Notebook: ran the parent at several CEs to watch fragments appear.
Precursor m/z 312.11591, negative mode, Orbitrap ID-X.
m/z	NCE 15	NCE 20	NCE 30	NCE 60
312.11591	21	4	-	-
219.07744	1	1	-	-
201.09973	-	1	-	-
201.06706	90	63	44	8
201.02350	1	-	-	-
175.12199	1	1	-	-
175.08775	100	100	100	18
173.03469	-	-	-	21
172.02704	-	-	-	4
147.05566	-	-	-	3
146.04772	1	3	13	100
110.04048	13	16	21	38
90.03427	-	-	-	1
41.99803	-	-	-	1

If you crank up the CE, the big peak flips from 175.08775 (C10H11N2O-) to 146.04772 (C8H6N2O-).
Determine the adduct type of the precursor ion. [M-H]-
Annotate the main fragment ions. 201.06706 C11H9N2O2-, 175.08775 C10H11N2O-, 173.03469 C9H5N2O2-, 146.04772 C8H6N2O-, 110.04048 C6H5FN-
Formula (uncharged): C17H16FN3O2
Proposed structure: CCN1C(=O)Cc2cc(NC(=O)Nc3ccc(F)cc3)ccc21
